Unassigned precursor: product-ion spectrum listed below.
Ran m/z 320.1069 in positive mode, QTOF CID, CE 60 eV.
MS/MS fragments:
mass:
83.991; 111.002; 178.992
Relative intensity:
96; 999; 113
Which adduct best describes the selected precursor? [M+H]+. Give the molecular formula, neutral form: C15H17N3O3S. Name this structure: N-cyclopropyl-5-oxo-N-[(oxolan-3-yl)methyl]-5H-[1,3]thiazolo[3,2-a]pyrimidine-6-carboxamide. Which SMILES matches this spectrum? c1(C(=O)N(CC2CCOC2)C2CC2)cnc2sccn2c1=O.
